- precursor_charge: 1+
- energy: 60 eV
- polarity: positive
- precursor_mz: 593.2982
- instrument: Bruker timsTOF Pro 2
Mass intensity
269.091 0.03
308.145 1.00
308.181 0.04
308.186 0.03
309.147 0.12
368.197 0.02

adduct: [2M+Na]+
neutral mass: 285.1540
formula: C15H21F2NO2
